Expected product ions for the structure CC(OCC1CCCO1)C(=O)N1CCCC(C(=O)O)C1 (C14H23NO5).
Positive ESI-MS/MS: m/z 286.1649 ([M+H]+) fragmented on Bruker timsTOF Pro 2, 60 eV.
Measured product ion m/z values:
[65.039,9%] [67.042,5%] [67.054,24%] [68.050,4%] [69.069,3%] [70.065,3%] [80.050,8%] [82.065,36%] [84.081,100%] [85.065,17%] [94.067,5%] [96.081,3%] [108.081,3%] [110.061,11%] [110.096,36%] [112.076,43%] [124.076,6%] [128.071,7%] [138.092,5%] [156.103,23%]
